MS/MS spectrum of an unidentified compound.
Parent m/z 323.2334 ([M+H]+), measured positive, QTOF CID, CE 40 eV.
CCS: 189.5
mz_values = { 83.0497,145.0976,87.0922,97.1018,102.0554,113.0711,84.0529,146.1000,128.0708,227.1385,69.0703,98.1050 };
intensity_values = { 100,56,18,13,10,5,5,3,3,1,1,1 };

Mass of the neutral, [M+H]+ basis: 323.2334 - 1.0073 = 322.2261 Da
The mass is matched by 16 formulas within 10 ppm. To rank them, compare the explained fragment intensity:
C18H30N2O3 +1.5 ppm, 96%
C12H31N6O2P +4.7 ppm, 96%
C11H27FN8O2 +6.3 ppm, 96%
C11H30N8OS -0.6 ppm, 65%
C14H26N8O +9.8 ppm, 63%
Equal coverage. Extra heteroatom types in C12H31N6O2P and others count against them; C18H30N2O3 stands (+1.5 ppm, RDBE 5).
Identify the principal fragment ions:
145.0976 C6H13N2O2+, loss of C12H18O
102.0554 C4H8NO2+, loss of C14H23NO
97.1018 C7H13+, loss of C11H18N2O3
87.0922 C4H11N2+, loss of C14H20O3
83.0497 C5H7O+, loss of C13H24N2O2
Rough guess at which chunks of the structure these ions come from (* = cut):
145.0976 *OCC(=O)N1CCN(*)CC1
97.1018 *C1CCCC(C)C1
87.0922 *N1CCN(*)CC1
83.0497 *C(=O)C1CC1C
Verdict: C1(C(=O)N2CCN(C(=O)COC3CCCC(C)C3)CC2)CC1C (formula C18H30N2O3).
